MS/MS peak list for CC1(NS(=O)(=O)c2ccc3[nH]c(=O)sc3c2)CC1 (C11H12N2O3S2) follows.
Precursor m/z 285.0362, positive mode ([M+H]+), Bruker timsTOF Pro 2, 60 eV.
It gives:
short:
110.0063	147.0922
medium:
70.0666	78.0353	138.0022
tall:
94.9954	122.0062
